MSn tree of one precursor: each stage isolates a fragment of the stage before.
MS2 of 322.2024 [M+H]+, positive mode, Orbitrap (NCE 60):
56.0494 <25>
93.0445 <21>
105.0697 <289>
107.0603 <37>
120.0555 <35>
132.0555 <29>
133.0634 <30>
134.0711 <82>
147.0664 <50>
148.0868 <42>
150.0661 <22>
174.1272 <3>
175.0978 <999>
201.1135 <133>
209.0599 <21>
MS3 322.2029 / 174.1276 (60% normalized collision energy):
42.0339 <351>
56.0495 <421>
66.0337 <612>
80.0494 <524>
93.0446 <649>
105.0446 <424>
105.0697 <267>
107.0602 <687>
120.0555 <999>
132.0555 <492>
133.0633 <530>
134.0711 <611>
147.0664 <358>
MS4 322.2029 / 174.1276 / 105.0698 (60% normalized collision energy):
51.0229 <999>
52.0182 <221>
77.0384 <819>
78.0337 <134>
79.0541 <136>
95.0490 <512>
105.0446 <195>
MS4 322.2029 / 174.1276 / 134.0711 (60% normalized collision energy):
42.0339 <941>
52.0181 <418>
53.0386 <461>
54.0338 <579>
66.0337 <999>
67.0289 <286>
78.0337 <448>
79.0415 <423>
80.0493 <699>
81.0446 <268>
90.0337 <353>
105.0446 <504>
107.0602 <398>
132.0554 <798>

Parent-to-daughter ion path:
C19H24N5+, minus C7H8N4 gives C12H16N+, minus C4H7N gives C8H9+
Question: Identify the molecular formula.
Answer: C19H23N5
Question: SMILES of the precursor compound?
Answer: Cc1cc2c(N3CCN(CCc4ccccc4)CC3)nccn2n1
